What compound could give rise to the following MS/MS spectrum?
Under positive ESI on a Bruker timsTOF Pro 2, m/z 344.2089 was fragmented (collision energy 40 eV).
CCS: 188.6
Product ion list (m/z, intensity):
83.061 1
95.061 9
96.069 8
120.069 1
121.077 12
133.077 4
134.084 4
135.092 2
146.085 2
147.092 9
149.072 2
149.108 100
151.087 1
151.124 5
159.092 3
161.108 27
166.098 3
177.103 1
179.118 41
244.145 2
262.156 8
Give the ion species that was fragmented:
[M+H]+
Precursor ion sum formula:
C18H26N5O2+
What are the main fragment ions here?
179.118 C10H15N2O+, 161.108 C10H13N2+, 149.108 C9H13N2+
The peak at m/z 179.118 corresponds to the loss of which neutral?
C8H11N3O
Which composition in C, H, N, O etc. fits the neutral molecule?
C18H25N5O2
Structural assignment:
CN(C)c1ccnc(C(=O)NC(c2nccn2C)C2CCOCC2)c1
